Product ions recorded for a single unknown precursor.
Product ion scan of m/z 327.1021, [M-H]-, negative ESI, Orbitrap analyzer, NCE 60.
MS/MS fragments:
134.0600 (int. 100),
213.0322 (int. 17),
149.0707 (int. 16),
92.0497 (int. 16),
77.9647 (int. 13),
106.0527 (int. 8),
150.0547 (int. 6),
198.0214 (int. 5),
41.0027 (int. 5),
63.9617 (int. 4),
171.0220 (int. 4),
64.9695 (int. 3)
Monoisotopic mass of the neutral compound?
328.1093
Precursor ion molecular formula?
C14H19N2O5S-
Major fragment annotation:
41.0027 C2HO-
Q: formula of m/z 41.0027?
C2HO-
Assign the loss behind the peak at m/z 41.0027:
C12H18N2O4S
Provide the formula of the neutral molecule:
C14H20N2O5S
How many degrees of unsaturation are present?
6
Can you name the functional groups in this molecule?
carboxylic acid; amide; sulfonamide; benzene ring
Resolved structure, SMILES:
c1cc(NC(C)=O)ccc1S(=O)(=O)NC(CC(C)C)C(=O)O
